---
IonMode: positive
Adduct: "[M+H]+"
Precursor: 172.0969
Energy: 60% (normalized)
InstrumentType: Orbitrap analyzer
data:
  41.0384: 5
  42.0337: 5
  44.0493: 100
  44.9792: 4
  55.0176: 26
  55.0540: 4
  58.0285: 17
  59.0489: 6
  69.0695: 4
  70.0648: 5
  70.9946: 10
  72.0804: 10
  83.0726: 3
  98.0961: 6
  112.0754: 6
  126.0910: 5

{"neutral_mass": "171.0895", "precursor_ion": "C8H14NO3+", "fragments": "58.0285 C2H4NO+, 55.0176 C3H3O+, 44.0493 C2H6N+", "formula": "C8H13NO3", "rdbe": "3", "groups": "carboxylic acid; lactam", "smiles": "CN1CC(C)(C(=O)O)CCC1=O"}
